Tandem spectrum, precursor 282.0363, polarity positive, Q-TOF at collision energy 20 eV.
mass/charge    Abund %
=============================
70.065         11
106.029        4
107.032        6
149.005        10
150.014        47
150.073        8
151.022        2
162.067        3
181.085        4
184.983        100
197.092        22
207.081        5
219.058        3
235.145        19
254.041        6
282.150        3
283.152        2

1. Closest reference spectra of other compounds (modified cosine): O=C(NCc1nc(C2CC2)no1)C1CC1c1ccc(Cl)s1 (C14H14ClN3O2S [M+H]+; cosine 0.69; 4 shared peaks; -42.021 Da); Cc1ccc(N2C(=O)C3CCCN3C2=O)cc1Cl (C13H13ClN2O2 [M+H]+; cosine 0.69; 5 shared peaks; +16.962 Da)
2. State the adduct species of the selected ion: [M+H-NH3]+
3. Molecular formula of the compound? C13H15ClN2O2S
4. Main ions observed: 184.983 C8H6ClOS+; 149.005 C8H5OS+; 70.065 C4H8N+
5. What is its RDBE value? 7
6. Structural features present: amide; pyrrolidine; thiophene; aryl chloride
7. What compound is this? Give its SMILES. NC(=O)C1CCCN1C(=O)C1CC1c1ccc(Cl)s1
8. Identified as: (2R)-1-[(1R,2R)-2-(5-chlorothiophen-2-yl)cyclopropanecarbonyl]pyrrolidine-2-carboxamide
